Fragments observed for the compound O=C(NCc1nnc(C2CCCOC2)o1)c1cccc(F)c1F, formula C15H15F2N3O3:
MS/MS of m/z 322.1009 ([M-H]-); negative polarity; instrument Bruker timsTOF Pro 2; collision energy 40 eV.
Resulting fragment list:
# BIG PEAKS (> 30 %)
113.021 93.015
# MID-SIZE PEAKS (5–30 %)
174.022 153.066
# SMALL PEAKS (≤ 5 %)
194.030 73.009 149.027
Ion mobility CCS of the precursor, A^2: 178.4
